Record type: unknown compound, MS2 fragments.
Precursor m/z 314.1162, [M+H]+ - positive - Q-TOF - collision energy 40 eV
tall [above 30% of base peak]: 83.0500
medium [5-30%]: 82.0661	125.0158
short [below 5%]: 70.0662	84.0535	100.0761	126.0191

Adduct [M+H]+ -> M = 314.1162 - 1.0073 = 313.1089 Da
formula_candidates=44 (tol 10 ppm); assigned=C15H20ClNO4; error=+2.7 ppm; rdbe=6
Fragment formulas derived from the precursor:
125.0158 C7H6Cl+, loss of C8H15NO4; chlorobenzyl
100.0761 C5H10NO+, loss of C10H11ClO3
83.0500 C5H7O+, loss of C10H14ClNO3
82.0661 C5H8N+, loss of C10H13ClO4
Annotation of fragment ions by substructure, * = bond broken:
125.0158 *Cc1ccc(Cl)cc1
100.0761 *NCC1(*)CCOC1
83.0500 *CC1(*)CCOC1
Verdict: C(NC(=O)Cc1ccc(Cl)cc1)C1(OCCO)CCOC1 (formula C15H20ClNO4).
